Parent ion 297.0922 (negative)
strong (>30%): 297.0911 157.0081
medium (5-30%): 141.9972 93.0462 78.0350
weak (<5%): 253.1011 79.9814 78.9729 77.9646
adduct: [M-H]-
formula: C13H18N2O4S
smiles: O=C(O)C1CCC(CNS(=O)(=O)c2cccnc2)CC1
instrument: Bruker timsTOF Pro 2
collision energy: stepped 20/40/60 eV
ccs: 173.0
